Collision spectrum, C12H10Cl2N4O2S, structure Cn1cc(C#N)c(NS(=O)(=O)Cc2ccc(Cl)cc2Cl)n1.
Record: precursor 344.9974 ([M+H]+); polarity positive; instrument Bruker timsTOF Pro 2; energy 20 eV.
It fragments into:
135.0669 100, 158.9766 85, 169.0182 4, 245.0596 3, 281.0361 41
Ion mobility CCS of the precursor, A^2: 167.8
